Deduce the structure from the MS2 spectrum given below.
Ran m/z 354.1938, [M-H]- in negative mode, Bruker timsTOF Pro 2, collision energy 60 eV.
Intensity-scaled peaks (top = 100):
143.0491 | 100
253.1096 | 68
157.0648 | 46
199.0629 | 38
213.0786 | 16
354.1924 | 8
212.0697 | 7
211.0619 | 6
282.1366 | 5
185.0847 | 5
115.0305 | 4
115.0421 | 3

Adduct [M-H]- -> M = 354.1938 + 1.0073 = 355.2011 Da
Taking C19H25N5O2 from the 32 candidates at 10 ppm (+0.7 ppm error, RDBE 10).
Here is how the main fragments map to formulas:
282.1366 C15H16N5O-, loss of C4H8O
253.1096 C14H13N4O-, loss of C5H11NO
213.0786 C11H9N4O-, loss of C8H15NO
211.0619 C11H7N4O-, loss of C8H17NO
199.0629 C10H7N4O-, loss of C9H17NO
157.0648 C11H9O-, loss of C8H15N5O
143.0491 C10H7O-, loss of C9H17N5O
Structure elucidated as CC1CN(C2CCN(C(=O)c3ccc(-c4ncn[nH]4)cc3)CC2)CCO1; its formula is C19H25N5O2.
